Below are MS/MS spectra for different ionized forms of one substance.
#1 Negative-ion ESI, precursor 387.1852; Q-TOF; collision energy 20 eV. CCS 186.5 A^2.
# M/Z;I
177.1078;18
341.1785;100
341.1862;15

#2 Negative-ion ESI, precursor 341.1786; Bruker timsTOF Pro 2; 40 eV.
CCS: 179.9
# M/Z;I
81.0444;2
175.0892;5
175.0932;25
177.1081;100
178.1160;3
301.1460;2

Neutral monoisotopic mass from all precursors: 342.1870 from 387.1852 as [M+HCOO]-; 342.1859 from 341.1786 as [M-H]-.
formula: C19H23FN4O
fragments: from the [M-H]- precursor, 177.1081 C12H14F-; 175.0932 C12H12F-
smiles: O=C(NCc1nncn1C1CC1)C1(c2cccc(F)c2)CCCCC1
